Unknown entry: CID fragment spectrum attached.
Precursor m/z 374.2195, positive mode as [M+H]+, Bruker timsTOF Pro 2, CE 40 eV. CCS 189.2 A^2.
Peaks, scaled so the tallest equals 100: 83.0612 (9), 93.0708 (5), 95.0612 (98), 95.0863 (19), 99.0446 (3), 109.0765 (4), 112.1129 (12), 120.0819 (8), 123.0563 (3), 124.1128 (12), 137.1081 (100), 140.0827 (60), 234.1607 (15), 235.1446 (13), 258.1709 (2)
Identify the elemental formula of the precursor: C19H28N5O3+. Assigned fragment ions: 234.1607 C13H20N3O+; 140.0827 C6H10N3O+; 137.1081 C8H13N2+; 95.0863 C7H11+; 95.0612 C5H7N2+. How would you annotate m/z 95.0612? C5H7N2+. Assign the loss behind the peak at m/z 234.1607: C6H8N2O2. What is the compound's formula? C19H27N5O3. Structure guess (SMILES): Cc1cnn(CC(=O)NC2(c3noc(C4CCOC4)n3)CCCCCC2)c1.
